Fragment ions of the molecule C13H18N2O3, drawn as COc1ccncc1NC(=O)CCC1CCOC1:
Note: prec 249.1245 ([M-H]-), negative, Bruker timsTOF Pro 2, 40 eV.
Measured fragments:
217.0990[4]
144.0440[2]
135.0197[100]
133.0391[12]
132.0547[2]
132.0328[4]
108.0327[24]
